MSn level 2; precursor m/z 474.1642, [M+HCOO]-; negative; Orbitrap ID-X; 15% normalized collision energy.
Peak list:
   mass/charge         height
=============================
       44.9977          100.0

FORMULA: C23H22F3N3O2
SMILES: O=C(c1ccc(-n2ccc(C(F)(F)F)n2)cc1)N1CCC(C(O)c2ccccc2)CC1
